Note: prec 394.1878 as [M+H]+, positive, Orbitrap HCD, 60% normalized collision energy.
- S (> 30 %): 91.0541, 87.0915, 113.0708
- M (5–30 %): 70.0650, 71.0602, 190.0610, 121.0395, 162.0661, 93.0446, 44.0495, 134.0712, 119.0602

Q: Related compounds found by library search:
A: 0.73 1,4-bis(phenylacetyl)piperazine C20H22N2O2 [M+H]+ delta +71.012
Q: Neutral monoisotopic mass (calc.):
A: 393.1801
Q: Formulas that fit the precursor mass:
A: C14H28F4N3O3P (+0.2 ppm), C21H23N5O3 (+1.1 ppm), C16H32ClN5S2 (+4.5 ppm), C15H25F2N5O5 (-4.7 ppm); 42 CHNOPSFCl formulas within 5 ppm
Q: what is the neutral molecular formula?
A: C21H23N5O3
Q: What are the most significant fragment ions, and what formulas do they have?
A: 113.0708 C5H9N2O+, 91.0541 C7H7+, 87.0915 C4H11N2+
Q: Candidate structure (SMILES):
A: n1c(-c2ccco2)c(NC(=O)N2CCN(C(=O)Cc3ccccc3)CC2)cn1C
